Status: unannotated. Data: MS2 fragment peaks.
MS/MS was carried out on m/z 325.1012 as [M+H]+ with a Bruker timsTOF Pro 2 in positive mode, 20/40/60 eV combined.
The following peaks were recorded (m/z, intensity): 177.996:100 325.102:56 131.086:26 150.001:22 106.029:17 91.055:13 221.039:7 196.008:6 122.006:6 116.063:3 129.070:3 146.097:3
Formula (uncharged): C18H16N2O2S. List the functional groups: amide; benzene ring; furan; thiazole. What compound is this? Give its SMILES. CC1Cc2ccccc2CN1C(=O)c1csc(-c2ccoc2)n1.
